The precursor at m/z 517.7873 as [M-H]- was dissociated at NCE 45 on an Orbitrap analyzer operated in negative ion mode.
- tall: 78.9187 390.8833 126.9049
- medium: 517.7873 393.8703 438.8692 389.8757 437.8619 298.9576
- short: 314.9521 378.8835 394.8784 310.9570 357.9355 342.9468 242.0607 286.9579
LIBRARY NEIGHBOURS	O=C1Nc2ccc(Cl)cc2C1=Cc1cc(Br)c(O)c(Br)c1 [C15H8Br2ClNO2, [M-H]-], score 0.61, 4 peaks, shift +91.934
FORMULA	C15H8Br2INO2
FRAGMENTS	438.8692 C15H7BrINO2-; 437.8619 C15H6BrINO2-; 393.8703 C14H6BrIN-; 390.8833 C15H7Br2NO2-; 389.8757 C15H6Br2NO2-; 126.9049 I-; 78.9187 Br-
DIAGNOSTIC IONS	126.9049 = iodide, 78.9187 = bromide
SMILES	O=C1Nc2ccc(I)cc2C1=Cc1cc(Br)c(O)c(Br)c1
